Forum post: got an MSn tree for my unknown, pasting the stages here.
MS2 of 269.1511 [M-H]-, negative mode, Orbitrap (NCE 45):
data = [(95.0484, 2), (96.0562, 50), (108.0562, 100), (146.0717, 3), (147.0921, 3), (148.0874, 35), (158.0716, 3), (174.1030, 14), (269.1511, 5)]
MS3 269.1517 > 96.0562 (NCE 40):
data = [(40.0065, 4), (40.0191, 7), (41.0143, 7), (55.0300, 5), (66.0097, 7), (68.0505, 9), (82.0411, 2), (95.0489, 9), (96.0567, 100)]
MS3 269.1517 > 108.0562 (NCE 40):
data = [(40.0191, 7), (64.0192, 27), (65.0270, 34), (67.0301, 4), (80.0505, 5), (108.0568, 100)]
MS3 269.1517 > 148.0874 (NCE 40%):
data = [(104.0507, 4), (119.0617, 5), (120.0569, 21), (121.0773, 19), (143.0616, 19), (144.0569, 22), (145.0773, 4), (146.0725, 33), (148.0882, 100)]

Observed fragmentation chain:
C14H17N6- -(C10H11N3)-> C4H6N3-
C14H17N6- -(C9H11N3)-> C5H6N3-
C14H17N6- -(C6H7N3)-> C8H10N3-
Deduce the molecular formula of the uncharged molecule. C14H18N6. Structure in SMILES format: Cc1nc(C2CN(c3ncnc4c3CCCC4)C2)n[nH]1. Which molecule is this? 4-[3-(5-methyl-1H-1,2,4-triazol-3-yl)azetidin-1-yl]-5,6,7,8-tetrahydroquinazoline.
